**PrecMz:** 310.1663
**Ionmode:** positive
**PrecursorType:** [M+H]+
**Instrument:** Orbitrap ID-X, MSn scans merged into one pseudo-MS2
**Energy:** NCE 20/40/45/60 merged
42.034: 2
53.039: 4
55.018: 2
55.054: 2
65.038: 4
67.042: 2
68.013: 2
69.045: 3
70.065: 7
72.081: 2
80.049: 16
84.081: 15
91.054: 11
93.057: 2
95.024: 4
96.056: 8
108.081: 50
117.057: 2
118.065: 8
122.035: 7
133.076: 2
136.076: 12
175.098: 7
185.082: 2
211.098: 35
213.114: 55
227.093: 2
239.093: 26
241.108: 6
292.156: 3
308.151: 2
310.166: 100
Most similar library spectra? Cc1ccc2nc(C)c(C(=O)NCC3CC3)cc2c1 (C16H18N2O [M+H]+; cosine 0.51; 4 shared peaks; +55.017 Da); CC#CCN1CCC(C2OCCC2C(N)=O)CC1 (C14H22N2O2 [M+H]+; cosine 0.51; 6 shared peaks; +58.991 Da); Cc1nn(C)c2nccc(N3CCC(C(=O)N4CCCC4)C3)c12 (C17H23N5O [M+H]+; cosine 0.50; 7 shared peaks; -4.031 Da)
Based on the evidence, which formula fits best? C17H19N5O
Assign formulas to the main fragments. 239.093 C13H11N4O+; 213.114 C12H13N4+; 211.098 C12H11N4+
Which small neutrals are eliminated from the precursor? C4H9N (pyrrolidine) to 239.093
What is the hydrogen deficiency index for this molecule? 11
Structure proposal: Cc1cccc(-c2nc3nc(CN4CCCC4)cc(=O)n3[nH]2)c1
Compound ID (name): 2-(3-METHYLPHENYL)-5-[(PYRROLIDIN-1-YL)METHYL]-4H,7H-[1,2,4]TRIAZOLO[1,5-A]PYRIMIDIN-7-ONE
